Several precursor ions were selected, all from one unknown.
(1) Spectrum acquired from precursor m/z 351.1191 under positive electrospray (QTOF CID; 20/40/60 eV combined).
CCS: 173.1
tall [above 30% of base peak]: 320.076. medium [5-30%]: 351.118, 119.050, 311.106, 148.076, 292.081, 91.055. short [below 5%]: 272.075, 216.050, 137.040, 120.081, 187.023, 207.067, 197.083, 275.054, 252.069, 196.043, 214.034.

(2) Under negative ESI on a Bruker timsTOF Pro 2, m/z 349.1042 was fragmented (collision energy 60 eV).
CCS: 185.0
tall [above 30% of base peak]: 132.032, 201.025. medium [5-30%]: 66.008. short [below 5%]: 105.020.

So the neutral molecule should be 350.1118 from 351.1191 as [M+H]+, 350.1115 from 349.1042 as [M-H]-.
formula: C15H13F3N6O
fragments: from the [M-H]- precursor, 132.032 C5H2N5-
smiles: C(Nc1nc(C(F)(F)F)nc2[nH]cnc12)c1cccc(C(=O)NC)c1
